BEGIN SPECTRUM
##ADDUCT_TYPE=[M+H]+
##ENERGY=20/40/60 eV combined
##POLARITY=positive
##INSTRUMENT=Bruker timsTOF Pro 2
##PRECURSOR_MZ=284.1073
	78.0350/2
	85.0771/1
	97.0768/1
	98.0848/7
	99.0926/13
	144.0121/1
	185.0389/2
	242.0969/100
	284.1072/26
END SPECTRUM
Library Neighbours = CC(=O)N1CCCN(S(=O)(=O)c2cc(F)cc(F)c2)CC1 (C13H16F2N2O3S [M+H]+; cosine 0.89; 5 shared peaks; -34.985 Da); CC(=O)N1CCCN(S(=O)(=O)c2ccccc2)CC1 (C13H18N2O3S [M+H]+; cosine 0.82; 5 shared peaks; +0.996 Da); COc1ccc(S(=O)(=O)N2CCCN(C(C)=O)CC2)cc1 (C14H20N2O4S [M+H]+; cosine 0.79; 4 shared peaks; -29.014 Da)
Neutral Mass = 283.0991
Formula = C12H17N3O3S
Smiles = c1ncccc1S(=O)(=O)N1CCCN(C(C)=O)CC1
